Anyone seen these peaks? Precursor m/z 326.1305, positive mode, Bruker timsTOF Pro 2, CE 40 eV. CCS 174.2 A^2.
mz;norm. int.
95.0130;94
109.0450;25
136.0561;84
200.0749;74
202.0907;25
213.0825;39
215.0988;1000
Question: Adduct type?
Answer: [M+H]+
Question: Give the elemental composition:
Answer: C18H16FN3O2
Question: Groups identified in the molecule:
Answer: amide, benzene ring, pyrrolidine, furan, imidazole, aryl fluoride
Question: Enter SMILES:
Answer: c1(C2CCCN2C(=O)c2ccco2)nc(-c2ccccc2F)c[nH]1
